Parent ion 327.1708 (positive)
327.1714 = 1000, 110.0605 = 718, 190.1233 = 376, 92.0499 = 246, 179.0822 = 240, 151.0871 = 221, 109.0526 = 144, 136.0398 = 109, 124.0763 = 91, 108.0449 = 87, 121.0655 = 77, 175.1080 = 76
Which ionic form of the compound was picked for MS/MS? [M+H]+. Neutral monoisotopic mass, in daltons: 326.1630. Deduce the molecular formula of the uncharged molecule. C19H22N2O3. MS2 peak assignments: 190.1233 C12H16NO+; 179.0822 C9H11N2O2+; 151.0871 C8H11N2O+; 110.0605 C6H8NO+; 92.0499 C6H6N+. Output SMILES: COc1ccc2c(c1)CC(C)N(C(=O)c1cc(C)nc(O)c1)C2C. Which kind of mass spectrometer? Bruker timsTOF Pro 2. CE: 20/40/60 eV combined. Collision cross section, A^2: 187.5.
